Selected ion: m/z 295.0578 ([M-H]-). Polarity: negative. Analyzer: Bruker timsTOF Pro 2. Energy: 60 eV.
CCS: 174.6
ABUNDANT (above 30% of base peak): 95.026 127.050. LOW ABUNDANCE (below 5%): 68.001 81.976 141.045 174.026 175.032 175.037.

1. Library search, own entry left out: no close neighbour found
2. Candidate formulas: C18H10F2O2 (+0.6 ppm), C13H16N2O2S2 (-0.8 ppm), C8H17ClN6S2 (+2.1 ppm); 60 CHNOPSFCl formulas within 10 ppm
3. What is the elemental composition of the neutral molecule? C13H16N2O2S2
4. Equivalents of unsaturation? 7
5. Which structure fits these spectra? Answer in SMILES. COCCC(=O)Nc1nc(-c2ccc(C)s2)c(C)s1
